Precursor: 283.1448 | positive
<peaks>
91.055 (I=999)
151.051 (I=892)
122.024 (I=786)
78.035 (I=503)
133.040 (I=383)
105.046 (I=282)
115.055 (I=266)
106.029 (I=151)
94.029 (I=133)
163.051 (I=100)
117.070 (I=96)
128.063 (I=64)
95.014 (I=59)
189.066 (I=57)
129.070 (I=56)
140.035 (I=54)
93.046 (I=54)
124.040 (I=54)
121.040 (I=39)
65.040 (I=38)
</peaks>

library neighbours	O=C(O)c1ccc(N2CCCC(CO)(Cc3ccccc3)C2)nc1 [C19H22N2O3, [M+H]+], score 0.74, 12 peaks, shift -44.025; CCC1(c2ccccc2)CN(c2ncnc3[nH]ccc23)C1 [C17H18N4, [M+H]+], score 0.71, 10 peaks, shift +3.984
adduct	[M+H]+
formula	C17H18N2O2
diagnostic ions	91.055 = benzyl/tropylium
smiles	O=C(O)c1ccc(N2CCC(Cc3ccccc3)C2)nc1
name	6-(3-benzylpyrrolidin-1-yl)pyridine-3-carboxylic acid
instrument	Bruker timsTOF Pro 2
collision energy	60 eV
ccs	168.1
